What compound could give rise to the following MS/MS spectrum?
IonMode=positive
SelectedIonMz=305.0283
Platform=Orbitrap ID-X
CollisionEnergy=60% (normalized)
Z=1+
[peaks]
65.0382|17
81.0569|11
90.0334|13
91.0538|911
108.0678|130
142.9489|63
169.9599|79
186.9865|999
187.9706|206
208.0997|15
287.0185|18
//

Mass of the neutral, [M+H]+ basis: 305.0283 - 1.0073 = 304.0210 Da
Allowing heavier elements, C14H13BrN2O fits at -0.3 ppm (RDBE 9).
Top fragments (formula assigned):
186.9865 C6H8BrN2+, loss of C8H6O
169.9599 C6H5BrN+, loss of C8H9NO
108.0678 C6H8N2+, loss of C8H6BrO
91.0538 C7H7+, loss of C7H7BrN2O; benzyl/tropylium
Fragment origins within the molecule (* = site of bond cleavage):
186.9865 *Nc1ccc(Br)c(C)n1
169.9599 *c1ccc(Br)c(C)n1
108.0678 *Nc1ccc(*)c(C)n1
91.0538 *Cc1ccccc1
The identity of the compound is Cc1nc(NC(=O)Cc2ccccc2)ccc1Br, formula C14H13BrN2O.
